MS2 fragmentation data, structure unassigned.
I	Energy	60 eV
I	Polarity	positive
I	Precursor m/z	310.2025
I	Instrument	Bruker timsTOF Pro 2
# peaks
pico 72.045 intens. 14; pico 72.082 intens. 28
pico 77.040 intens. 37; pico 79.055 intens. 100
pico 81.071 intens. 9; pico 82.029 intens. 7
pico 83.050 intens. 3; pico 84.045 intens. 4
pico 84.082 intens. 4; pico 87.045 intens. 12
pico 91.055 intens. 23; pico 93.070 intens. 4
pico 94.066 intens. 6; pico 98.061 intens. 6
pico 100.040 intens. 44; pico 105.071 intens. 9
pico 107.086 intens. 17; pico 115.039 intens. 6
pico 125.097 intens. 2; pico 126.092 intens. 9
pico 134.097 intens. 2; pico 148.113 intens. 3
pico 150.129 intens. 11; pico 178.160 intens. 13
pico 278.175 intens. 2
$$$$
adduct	[M+H]+
formula	C17H27NO4
smiles	C1(C)(C)CN(C(=O)CCC(=O)OC)CC2(CC3CCC2C3)O1
name	methyl 4-[(1S,2R,4R)-6',6'-dimethylspiro[bicyclo[2.2.1]heptane-2,2'-morpholin]-4'-yl]-4-oxobutanoate
